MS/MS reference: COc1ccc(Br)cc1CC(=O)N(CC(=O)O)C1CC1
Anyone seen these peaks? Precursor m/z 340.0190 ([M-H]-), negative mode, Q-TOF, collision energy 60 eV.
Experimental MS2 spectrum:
78.9189 (36)
86.0251 (26)
114.0560 (100)
115.0527 (3)
209.9322 (15)
